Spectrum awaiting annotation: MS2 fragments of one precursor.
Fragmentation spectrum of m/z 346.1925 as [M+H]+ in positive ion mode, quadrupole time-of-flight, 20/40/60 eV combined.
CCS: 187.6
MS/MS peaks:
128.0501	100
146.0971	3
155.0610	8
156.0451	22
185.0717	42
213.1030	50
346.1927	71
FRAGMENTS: 213.1030 C13H13N2O+; 185.0717 C11H9N2O+; 128.0501 C9H6N+
FORMULA: C22H23N3O
RDBE: 13
SMILES: O=C(NCCCN1CCc2ccccc2C1)c1ccc2ccccc2n1
